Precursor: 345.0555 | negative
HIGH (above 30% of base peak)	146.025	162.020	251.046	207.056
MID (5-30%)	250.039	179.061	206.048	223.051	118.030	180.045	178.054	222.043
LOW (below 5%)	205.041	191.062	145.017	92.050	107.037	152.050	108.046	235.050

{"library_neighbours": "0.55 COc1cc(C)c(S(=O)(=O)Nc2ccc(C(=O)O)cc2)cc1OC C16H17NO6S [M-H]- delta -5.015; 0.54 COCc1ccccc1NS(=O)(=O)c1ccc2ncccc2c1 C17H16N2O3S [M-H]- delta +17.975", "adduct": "[M-H]-", "neutral_mass": "346.0623", "candidate_formulas": "C16H14N2O5S (+1.3 ppm), C8H14Cl2F2N8O (-2.3 ppm), C11H15ClF4N4S (-4.1 ppm), C14H11FN6O2S (-5.9 ppm); 121 CHNOPSFCl formulas within 10 ppm", "formula": "C16H14N2O5S", "fragments": "146.025 C8H4NO2-, 118.030 C7H4NO-", "smiles": "CCOc1ccccc1NS(=O)(=O)c1ccc2c(c1)C(=O)NC2=O", "instrument": "Bruker timsTOF Pro 2", "collision_energy": "60 eV", "ccs": "175.1"}
